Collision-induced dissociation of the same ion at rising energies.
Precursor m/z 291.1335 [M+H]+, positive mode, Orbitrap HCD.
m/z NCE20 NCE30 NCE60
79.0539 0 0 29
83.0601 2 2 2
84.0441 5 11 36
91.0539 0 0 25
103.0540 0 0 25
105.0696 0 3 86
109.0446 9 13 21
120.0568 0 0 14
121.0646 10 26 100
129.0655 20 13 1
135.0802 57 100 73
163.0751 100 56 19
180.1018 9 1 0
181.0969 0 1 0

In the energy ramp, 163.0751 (C10H11O2+) starts as the base peak and 121.0646 (C8H9O+) ends as it.
Question: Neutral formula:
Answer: C15H18N2O4
Question: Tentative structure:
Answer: COc1cccc(CCC(=O)NC2CCC(=O)NC2=O)c1
